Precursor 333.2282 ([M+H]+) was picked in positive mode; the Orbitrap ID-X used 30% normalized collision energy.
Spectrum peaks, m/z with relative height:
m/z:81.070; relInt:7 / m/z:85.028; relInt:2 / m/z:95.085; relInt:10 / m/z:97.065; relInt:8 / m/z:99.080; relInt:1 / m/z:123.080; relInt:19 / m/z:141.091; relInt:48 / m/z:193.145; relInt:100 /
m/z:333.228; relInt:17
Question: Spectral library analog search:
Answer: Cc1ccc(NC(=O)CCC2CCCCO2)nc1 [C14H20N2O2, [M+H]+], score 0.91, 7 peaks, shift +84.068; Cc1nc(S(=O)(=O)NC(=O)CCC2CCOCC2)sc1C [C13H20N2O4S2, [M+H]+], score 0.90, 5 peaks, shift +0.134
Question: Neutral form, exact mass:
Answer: 332.2212
Question: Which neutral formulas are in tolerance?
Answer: C18H36OS2 (+0.5 ppm), C18H28N4O2 (-0.9 ppm), C17H32O6 (+3.1 ppm), C11H25FN10O (+3.7 ppm), C15H29FN4O3 (-4.4 ppm); 8 CHNOPSFCl formulas within 5 ppm
Question: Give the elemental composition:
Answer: C18H28N4O2
Question: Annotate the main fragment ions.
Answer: 193.145 C10H17N4+; 141.091 C8H13O2+; 123.080 C8H11O+; 97.065 C6H9O+; 95.085 C7H11+
Question: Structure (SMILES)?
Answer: O=C(CCC1CCCCO1)N1CCN(c2cc(C3CC3)[nH]n2)CC1
